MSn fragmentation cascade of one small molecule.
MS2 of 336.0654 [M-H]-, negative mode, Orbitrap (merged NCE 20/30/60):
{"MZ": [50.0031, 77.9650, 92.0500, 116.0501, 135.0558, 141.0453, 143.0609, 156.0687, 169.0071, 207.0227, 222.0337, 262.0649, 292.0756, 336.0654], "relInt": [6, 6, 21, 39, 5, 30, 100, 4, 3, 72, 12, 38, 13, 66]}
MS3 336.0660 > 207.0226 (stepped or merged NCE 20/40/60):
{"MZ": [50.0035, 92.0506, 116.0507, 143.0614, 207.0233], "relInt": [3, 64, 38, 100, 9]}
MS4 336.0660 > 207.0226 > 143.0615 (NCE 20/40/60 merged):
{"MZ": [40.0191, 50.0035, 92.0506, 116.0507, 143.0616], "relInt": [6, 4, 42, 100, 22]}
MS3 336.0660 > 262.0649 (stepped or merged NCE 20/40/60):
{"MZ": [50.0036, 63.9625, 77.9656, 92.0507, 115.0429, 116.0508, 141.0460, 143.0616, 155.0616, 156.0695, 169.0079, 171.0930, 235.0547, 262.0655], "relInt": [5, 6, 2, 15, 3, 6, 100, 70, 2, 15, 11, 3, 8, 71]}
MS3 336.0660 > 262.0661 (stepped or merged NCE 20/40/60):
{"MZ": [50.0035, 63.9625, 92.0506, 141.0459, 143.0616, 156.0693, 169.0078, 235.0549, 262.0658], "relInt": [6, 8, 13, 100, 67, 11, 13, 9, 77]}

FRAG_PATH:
C14H14N3O5S- -(C5H7NO3)-> C9H7N2O2S- -(O2S)-> C9H7N2-
C14H14N3O5S- -(C2H2O3)-> C12H12N3O2S-
C14H14N3O5S- -(C2H2O3)-> C12H12N3O2S-
Question: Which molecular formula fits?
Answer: C14H15N3O5S
Question: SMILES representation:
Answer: O1CCC(NS(=O)(=O)c2cnn(-c3ccccc3)c2)(C(=O)O)C1
